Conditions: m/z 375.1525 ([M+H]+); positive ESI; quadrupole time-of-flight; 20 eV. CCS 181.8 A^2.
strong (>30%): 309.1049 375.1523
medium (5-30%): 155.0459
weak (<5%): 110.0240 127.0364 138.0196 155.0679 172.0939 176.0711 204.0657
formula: C20H20F2N2O3
smiles: CC(Cc1c(F)cccc1F)NC(=O)CN1C(=O)C2C3C=CC(C3)C2C1=O
